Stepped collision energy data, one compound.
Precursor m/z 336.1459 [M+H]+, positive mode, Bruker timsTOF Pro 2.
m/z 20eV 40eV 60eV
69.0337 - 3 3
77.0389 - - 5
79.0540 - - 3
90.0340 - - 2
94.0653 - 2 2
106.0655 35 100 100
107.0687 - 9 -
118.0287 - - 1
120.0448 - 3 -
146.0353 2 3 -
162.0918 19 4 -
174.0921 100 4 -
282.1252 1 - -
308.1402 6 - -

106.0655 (C7H8N+) becomes the base peak at high energy, while 174.0921 (C11H12NO+) holds that role at low energy.
Question: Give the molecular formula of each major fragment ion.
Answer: 174.0921 C11H12NO+; 162.0918 C10H12NO+; 106.0655 C7H8N+
Question: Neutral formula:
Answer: C18H17N5O2
Question: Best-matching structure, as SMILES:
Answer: O=C(NCc1ccc(NC(=O)C2CC2)cc1)c1ccc2[nH]nnc2c1
